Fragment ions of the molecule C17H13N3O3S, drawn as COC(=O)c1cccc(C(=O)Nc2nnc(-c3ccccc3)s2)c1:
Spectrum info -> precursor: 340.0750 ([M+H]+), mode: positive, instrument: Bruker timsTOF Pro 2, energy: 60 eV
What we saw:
strong (>30%): 75.023 [C6H3+] 77.039 [C6H5+] 103.019 [C7H3O+] 119.013 [C7H3O2+] 120.021 135.045 [C8H7O2+]
medium (5-30%): 92.026 104.050 [C7H6N+] 107.050 [C7H7O+] 163.040 [C9H7O3+]
weak (<5%): 74.015 [C6H2+] 79.055 [C6H7+] 105.034 [C7H5O+]
Collision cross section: 183.2
